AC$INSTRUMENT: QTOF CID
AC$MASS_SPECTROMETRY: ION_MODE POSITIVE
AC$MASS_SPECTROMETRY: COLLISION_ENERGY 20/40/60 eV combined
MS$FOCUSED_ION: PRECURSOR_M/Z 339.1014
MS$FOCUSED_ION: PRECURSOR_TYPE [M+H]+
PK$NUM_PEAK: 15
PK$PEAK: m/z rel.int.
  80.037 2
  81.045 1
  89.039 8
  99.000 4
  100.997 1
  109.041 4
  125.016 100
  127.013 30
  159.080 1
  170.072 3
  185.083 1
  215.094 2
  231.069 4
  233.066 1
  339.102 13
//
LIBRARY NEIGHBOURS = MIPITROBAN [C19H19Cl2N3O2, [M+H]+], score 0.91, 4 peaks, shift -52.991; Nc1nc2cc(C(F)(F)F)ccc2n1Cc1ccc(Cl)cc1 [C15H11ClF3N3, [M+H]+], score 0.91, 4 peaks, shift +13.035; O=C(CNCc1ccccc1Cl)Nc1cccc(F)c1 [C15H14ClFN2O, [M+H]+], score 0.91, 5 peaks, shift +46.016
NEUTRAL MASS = 338.0934
FORMULA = C18H15ClN4O
FRAGMENTS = 125.016 C7H6Cl+; 109.041 C5H5N2O+; 89.039 C7H5+
NAME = N-(2-{[(4-chlorophenyl)methyl]amino}phenyl)pyridazine-4-carboxamide
SMILES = O=C(Nc1ccccc1NCc1ccc(Cl)cc1)c1ccnnc1
